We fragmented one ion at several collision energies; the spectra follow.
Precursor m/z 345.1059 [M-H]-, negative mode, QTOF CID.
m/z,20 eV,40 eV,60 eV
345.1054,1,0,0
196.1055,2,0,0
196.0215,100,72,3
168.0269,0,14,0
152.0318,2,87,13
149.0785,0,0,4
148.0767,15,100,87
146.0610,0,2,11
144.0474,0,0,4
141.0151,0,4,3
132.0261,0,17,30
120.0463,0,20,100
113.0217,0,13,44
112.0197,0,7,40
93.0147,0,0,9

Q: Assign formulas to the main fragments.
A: 196.0215 C9H4F2NO2-, 168.0269 C8H4F2NO-, 152.0318 C8H4F2N-, 148.0767 C9H10NO-, 146.0610 C9H8NO-, 113.0217 C6H3F2-
Q: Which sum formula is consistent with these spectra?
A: C18H16F2N2O3
Q: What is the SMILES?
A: O=C(NCC(=O)N1CCCc2cccc(O)c21)c1ccc(F)c(F)c1
